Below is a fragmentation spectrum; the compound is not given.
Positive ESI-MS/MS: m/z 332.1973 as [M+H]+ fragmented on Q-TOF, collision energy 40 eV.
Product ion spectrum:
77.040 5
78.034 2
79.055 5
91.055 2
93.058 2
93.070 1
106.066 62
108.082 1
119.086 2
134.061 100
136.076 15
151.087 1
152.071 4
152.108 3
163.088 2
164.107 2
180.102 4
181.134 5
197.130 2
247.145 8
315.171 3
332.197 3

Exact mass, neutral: 331.1896. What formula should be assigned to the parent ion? C18H26N3O3+. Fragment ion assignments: 136.076 C8H10NO+, 134.061 C8H8NO+, 106.066 C7H8N+. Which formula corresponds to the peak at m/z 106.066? C7H8N+. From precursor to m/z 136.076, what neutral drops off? C10H16N2O2. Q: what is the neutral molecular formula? C18H25N3O3. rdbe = 8. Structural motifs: amide; pyridine; piperidine. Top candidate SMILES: CCc1cncc(C(=O)N2CCC(C3OCCC3C(N)=O)CC2)c1.
